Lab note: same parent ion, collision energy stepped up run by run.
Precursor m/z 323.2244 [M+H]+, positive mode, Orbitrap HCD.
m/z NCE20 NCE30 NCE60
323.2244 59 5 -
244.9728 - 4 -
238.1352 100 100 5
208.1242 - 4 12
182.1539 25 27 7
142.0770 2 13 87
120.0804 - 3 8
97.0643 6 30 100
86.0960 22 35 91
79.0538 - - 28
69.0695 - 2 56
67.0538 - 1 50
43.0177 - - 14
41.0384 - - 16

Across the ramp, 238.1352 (C12H17FN3O+) is the base peak at the low end and 97.0643 (C6H9O+) at the high end.
Which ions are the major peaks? 238.1352 C12H17FN3O+; 208.1242 C11H15FN3+; 182.1539 C11H20NO+; 142.0770 C6H9FN3+; 97.0643 C6H9O+; 86.0960 C5H12N+; 79.0538 C6H7+; 69.0695 C5H9+. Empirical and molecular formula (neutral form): C17H27FN4O. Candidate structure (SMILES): Cc1nc(C)c(F)c(NCC2(N3CCCCC3)CCOCC2)n1.
